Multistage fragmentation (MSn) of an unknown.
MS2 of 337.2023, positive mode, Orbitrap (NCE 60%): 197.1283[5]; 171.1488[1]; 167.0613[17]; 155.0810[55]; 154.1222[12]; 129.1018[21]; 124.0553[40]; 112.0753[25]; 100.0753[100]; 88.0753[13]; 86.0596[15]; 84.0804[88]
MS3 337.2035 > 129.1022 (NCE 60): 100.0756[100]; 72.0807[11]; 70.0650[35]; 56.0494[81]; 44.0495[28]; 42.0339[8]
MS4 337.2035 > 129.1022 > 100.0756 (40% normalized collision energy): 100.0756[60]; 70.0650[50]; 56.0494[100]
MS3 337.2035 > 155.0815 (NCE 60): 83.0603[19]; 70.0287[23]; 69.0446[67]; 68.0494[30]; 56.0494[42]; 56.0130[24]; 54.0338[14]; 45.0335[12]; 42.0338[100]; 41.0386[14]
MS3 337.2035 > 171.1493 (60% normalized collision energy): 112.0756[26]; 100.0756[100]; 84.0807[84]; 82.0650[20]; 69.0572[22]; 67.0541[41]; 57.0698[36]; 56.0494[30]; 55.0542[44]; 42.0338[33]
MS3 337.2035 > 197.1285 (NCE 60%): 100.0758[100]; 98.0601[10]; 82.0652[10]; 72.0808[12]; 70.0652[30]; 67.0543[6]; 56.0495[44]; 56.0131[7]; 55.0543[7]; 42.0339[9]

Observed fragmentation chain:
C17H26FN4O2+ -(C11H13FN2O)-> C6H13N2O+ -(CH3N)-> C5H10NO+
C17H26FN4O2+ -(C10H15FN2)-> C7H11N2O2+
C17H26FN4O2+ -(C8H7FN2O)-> C9H19N2O+
C17H26FN4O2+ -(C7H9FN2)-> C10H17N2O2+
adduct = [M+H]+
formula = C17H25FN4O2
smiles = CC(NC(=O)N1CC(C)C(N2CCOCC2)C1)c1cncc(F)c1
